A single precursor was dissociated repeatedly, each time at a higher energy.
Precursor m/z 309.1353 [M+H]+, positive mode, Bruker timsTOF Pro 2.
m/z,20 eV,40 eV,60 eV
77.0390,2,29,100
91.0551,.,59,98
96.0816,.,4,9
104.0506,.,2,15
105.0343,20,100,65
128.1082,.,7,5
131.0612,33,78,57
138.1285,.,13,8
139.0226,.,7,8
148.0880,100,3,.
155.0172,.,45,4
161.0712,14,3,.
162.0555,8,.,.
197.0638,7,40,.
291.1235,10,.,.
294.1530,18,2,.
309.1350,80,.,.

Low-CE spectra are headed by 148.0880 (C8H10N3+); high-CE spectra are headed by 77.0390 (C6H5+).
{"fragments": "161.0712 C9H9N2O+; 148.0880 C8H10N3+; 131.0612 C8H7N2+; 105.0343 C7H5O+; 104.0506 C7H6N+; 77.0390 C6H5+", "formula": "C17H16N4O2", "smiles": "O=C(CNC(=O)c1ccccc1)NCc1nc2ccccc2[nH]1"}
